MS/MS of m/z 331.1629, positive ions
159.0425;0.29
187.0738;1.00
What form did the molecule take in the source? [M+H]+
Assigned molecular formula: C16H21F3N2O2
Main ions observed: 187.0738 C10H10F3+
Proposed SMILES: CC(NC(=O)C(C)(C)c1cccc(C(F)(F)F)c1)C(=O)N(C)C
Which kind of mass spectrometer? Bruker timsTOF Pro 2
Which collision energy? 40 eV
CCS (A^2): 174.8
